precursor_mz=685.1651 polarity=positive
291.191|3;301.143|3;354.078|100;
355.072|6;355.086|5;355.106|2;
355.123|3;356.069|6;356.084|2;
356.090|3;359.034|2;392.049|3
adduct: [2M+Na]+
neutral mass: 331.0890
formula: C14H18FNO5S
smiles: Cc1ccc(S(=O)(=O)N2CC(C)(C)OCC2C(=O)O)cc1F
instrument: Bruker timsTOF Pro 2
collision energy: stepped 20/40/60 eV
ccs: 253.8
